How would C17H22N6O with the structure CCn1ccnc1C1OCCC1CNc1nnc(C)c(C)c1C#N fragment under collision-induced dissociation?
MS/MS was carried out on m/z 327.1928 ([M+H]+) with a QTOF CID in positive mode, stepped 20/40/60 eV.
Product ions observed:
+++, 30-100% at m/z 161.084 [C8H9N4+] / 167.118 [C9H15N2O+] / 327.194 [C17H23N6O+].
++, 5-30% at m/z 109.076 [C6H9N2+] / 121.076 [C7H9N2+] / 134.076 / 136.100 [C8H12N2+] / 137.108 [C8H13N2+] / 148.100 [C9H12N2+] / 149.108 [C9H13N2+] / 179.118 [C10H15N2O+].
CCS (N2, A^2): 179.7
